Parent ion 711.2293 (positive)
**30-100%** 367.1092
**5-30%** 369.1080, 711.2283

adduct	[2M+Na]+
neutral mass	344.1195
formula	C18H20N2O3S
rdbe	10
instrument	Bruker timsTOF Pro 2
collision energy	20 eV
ccs	253.5
